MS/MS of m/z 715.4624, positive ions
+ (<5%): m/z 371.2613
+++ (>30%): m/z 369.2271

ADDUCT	[2M+Na]+
NEUTRAL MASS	346.2369
FORMULA	C19H30N4O2
FRAGMENTS	369.2271 C19H30N4NaO2+
INSTRUMENT	Bruker timsTOF Pro 2
COLLISION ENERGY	20 eV
CCS	257.4
